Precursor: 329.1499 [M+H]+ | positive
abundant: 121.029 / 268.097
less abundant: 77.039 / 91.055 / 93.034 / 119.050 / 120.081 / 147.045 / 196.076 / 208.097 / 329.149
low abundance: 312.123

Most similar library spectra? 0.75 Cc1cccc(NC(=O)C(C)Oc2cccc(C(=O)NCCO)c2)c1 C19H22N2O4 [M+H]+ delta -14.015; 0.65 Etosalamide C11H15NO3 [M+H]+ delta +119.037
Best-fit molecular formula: C18H20N2O4
Annotate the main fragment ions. 268.097 C16H14NO3+; 208.097 C11H14NO3+; 196.076 C13H10NO+; 147.045 C9H7O2+; 121.029 C7H5O2+; 120.081 C8H10N+; 93.034 C6H5O+; 91.055 C7H7+
What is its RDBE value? 10
Deduced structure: CC(Oc1cccc(C(=O)NCCO)c1)C(=O)Nc1ccccc1
Which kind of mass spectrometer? Bruker timsTOF Pro 2
CE: stepped 20/40/60 eV
CCS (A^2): 176.4
